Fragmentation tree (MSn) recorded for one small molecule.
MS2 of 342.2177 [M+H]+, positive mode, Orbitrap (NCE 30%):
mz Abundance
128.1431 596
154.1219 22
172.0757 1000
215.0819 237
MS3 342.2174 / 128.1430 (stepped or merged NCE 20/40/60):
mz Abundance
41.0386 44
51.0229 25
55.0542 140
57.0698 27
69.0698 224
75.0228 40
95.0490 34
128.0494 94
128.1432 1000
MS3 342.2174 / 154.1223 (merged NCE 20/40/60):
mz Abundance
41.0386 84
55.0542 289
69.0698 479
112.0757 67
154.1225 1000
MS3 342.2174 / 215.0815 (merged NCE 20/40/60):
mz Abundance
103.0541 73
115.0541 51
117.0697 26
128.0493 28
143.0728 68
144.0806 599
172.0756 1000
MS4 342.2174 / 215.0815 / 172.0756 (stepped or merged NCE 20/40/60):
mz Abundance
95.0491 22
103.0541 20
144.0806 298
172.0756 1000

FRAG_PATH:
C20H28N3O2+, minus C12H10N2O2 gives C8H18N+
C20H28N3O2+, minus C11H12N2O gives C9H16NO+
C20H28N3O2+, minus C8H17N gives C12H11N2O2+, minus CHNO gives C11H10NO+
Chemical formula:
C20H27N3O2
Tentative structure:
CC(C)C1CCCN(C(=O)NCc2cc3ccccc3n(C)c2=O)C1
